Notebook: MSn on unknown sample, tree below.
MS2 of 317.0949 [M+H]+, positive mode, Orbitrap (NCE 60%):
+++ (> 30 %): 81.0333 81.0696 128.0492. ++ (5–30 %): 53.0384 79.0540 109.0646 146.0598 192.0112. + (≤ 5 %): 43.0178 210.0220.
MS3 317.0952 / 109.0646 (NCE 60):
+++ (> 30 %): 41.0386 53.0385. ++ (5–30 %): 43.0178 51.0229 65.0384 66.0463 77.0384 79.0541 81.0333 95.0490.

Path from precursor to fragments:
C16H17N2O3S+, minus C9H8N2O2S gives C7H9O+
Question: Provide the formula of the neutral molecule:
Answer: C16H16N2O3S
Question: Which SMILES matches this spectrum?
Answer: C(c1ccoc1)C(C)NS(=O)(=O)c1cccc2cccnc12
